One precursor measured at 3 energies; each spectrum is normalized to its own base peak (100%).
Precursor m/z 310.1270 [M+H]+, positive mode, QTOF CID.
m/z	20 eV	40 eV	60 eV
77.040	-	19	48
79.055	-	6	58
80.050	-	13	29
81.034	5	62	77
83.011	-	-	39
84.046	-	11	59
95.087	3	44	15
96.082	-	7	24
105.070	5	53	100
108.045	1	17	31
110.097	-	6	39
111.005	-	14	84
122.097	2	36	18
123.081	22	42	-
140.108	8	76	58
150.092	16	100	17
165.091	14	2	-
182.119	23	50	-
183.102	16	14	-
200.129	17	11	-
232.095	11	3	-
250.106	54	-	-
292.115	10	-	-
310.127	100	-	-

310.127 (C13H19F3NO4+) dominates at low energy and 105.070 (C8H9+) at high energy.
Note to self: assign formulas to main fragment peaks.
292.115 C13H17F3NO3+, 250.106 C11H15F3NO2+, 232.095 C11H13F3NO+, 200.129 C10H18NO3+, 183.102 C10H15O3+, 165.091 C10H13O2+, 140.108 C8H14NO+, 111.005 C3H2F3O+
Which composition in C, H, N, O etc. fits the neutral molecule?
C13H18F3NO4
What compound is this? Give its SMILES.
COC(=O)C1CC2C(CCC(C)N2C(=O)CC(F)(F)F)O1
